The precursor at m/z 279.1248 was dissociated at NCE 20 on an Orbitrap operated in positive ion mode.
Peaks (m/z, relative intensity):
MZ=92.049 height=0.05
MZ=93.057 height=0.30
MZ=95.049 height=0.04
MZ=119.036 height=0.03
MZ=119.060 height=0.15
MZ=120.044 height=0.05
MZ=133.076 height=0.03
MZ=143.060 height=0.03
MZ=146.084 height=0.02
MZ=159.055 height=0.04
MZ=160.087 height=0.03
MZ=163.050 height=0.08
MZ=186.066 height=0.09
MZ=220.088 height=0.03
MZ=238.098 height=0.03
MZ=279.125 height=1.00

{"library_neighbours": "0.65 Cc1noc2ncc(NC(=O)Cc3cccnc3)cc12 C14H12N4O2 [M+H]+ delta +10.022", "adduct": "[M+H]+", "candidate_formulas": "C13H15FN4O2 (-1.4 ppm), C16H14N4O (+2.7 ppm), C8H15F5N4O (+3.3 ppm), C12H19FO6 (+3.4 ppm), C12H22O5S (-4.6 ppm); 12 CHNOPSFCl formulas within 5 ppm", "formula": "C16H14N4O", "fragments": "186.066 C10H8N3O+; 120.044 C7H6NO+; 119.060 C7H7N2+; 93.057 C6H7N+; 92.049 C6H6N+", "class": "Carboxylic acids and derivatives / Amino acids, peptides, and analogues", "smiles": "CC1=NN(c2ccccc2)C(=O)C1N=Nc1ccccc1"}
